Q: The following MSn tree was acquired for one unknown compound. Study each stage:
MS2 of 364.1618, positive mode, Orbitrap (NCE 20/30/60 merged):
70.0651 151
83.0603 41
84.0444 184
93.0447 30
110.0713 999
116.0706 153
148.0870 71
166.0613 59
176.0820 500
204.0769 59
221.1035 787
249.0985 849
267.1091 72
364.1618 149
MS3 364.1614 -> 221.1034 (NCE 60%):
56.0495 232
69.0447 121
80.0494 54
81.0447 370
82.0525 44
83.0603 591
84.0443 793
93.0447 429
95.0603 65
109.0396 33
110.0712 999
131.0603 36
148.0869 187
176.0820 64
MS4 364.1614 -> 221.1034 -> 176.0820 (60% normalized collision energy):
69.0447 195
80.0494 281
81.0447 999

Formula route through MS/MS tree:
C16H22N5O5+ -(C6H9NO3)-> C10H13N4O2+ -(CH3NO)-> C9H10N3O+
Q: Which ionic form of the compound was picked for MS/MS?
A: [M+H]+
Q: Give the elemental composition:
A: C16H21N5O5
Q: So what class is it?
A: Polypeptides
Q: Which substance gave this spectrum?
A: Pglu-his-pro
Q: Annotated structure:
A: O=C1CCC(C(=O)NC(Cc2cnc[nH]2)C(=O)N2CCCC2C(=O)O)N1
